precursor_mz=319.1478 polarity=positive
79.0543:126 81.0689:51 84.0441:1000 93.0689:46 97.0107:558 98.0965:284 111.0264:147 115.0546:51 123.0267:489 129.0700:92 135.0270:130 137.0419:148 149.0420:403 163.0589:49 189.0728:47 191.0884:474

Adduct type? [M+H]+
Possible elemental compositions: C17H22N2O2S (+1.0 ppm), C25H18 (-1.0 ppm), C12H23ClN6S (+3.7 ppm), C17H19FN2O3 (+8.0 ppm), C10H22F3N4O2P (-8.6 ppm); 45 CHNOPSFCl formulas within 10 ppm
Which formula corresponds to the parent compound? C17H22N2O2S
What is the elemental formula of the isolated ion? C17H23N2O2S+
Fragment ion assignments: 191.0884 C12H15S+, 149.0420 C9H9S+, 123.0267 C7H7S+, 98.0965 C6H12N+, 84.0441 C4H6NO+
Please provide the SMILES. O=C1CCC(C(=O)N2CCCCCC2C=Cc2cccs2)N1
Instrument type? Bruker timsTOF Pro 2
CE: 40 eV
Collision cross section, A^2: 167.0
